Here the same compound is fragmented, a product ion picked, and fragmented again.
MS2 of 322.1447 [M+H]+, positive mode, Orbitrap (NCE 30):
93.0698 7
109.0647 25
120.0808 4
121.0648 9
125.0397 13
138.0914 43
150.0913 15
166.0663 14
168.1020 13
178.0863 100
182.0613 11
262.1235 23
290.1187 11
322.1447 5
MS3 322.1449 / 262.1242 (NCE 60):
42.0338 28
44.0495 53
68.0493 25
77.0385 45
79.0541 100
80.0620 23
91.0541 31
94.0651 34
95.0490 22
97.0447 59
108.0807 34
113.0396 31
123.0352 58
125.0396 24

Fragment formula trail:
C17H21FNO4+, minus C2H4O2 gives C15H17FNO2+
Which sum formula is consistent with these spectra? C17H20FNO4. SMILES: COC(=O)C1CC12CCN(C(=O)COc1ccc(F)cc1)CC2.
